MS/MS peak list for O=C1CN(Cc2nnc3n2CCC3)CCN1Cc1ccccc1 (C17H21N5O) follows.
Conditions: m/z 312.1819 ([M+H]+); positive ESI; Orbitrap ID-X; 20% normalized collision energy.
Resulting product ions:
203.118	100	C12H15N2O+
312.182	93	C17H22N5O+
175.123	18	C11H15N2+
284.187	10	C16H22N5+
124.087	3	C6H10N3+
122.071	3	C6H8N3+
165.113	3	C8H13N4+
